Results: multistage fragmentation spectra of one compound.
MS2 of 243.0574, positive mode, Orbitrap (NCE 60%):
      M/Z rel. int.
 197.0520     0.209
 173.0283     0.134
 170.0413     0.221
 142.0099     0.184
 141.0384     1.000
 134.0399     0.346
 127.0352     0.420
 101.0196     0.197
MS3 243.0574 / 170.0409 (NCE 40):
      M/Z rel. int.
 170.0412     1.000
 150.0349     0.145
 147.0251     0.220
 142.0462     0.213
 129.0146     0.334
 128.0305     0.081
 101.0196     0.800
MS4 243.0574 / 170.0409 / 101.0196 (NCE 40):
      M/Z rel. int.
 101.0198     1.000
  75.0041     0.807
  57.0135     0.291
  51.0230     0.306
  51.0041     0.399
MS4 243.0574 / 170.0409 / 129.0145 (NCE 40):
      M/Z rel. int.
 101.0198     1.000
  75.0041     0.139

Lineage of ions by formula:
C10H9F2N2O3+, minus C2H3NO2 gives C8H6F2NO+, minus C2H3N gives C6H3F2O+
{"adduct": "[M+H]+", "formula": "C10H8F2N2O3", "smiles": "O=C(O)c1cc(N2CCNC2=O)c(F)cc1F"}
